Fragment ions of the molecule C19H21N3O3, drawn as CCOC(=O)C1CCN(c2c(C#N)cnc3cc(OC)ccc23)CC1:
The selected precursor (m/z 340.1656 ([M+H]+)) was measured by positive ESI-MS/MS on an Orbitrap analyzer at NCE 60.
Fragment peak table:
+++ over 30%:
200.0820 [C11H10N3O+]	212.0822 [C12H10N3O+]	312.1347 [C17H18N3O3+]
++ 5 to 30%:
67.0542 [C5H7+]	69.0698 [C5H9+]	113.0597 [C6H9O2+]	157.0636 [C9H7N3+]	185.0582 [C10H7N3O+]
+ up to 5%:
41.0386 [C3H5+]	82.0651 [C5H8N+]	95.0491 [C6H7O+]	170.0477 [C10H6N2O+]	185.0723	187.0868 [C11H11N2O+]	226.0980 [C13H12N3O+]	252.1136 [C15H14N3O+]	266.1293 [C16H16N3O+]	269.1164	276.1137 [C17H14N3O+]	340.1657 [C19H22N3O3+]
